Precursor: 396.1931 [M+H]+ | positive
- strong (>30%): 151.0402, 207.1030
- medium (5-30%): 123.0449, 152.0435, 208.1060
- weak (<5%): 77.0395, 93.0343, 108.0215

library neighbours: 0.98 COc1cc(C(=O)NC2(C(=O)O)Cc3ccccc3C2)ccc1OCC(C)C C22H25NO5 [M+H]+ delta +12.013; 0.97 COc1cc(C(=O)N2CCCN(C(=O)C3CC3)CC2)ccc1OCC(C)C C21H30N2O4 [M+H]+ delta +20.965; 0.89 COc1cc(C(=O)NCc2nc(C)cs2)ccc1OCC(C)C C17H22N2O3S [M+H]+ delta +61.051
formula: C22H25N3O4
fragments: 207.1030 C12H15O3+, 151.0402 C8H7O3+, 123.0449 C7H7O2+
smiles: CC(C)COc1ccc(C(=O)NCc2noc(-c3ccccc3C)n2)cc1OC
instrument: Bruker timsTOF Pro 2
collision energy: 20/40/60 eV combined
ccs: 204.9
